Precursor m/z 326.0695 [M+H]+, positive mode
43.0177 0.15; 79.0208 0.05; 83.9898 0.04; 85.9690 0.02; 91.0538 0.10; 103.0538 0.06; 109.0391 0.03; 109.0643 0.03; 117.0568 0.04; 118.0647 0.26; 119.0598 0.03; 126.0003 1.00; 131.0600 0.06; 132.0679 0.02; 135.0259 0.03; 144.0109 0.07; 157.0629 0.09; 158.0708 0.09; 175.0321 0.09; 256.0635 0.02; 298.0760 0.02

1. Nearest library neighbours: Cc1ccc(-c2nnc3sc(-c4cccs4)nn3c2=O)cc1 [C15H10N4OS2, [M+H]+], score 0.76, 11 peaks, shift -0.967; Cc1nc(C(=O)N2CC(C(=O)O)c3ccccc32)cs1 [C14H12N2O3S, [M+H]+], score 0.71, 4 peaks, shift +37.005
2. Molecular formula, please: C15H11N5O2S
3. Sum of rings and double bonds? 13
4. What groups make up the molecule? benzene ring
5. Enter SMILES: Cc1ccc(-c2nnc3sc(-c4cc(C)on4)nn3c2=O)cc1
6. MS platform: Orbitrap ID-X
7. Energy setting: 60% (normalized)
